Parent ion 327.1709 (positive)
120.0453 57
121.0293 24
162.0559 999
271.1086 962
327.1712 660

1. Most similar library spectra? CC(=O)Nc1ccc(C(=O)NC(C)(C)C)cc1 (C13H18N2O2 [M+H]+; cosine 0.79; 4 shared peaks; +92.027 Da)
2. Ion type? [M+H]+
3. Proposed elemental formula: C19H22N2O3
4. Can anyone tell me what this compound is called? N-(5-tert-butyl-2-hydroxyphenyl)-4-acetamidobenzamide
5. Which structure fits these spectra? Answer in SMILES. CC(=O)Nc1ccc(C(=O)Nc2cc(C(C)(C)C)ccc2O)cc1
6. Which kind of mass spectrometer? Bruker timsTOF Pro 2
7. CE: 20 eV
8. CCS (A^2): 189.7
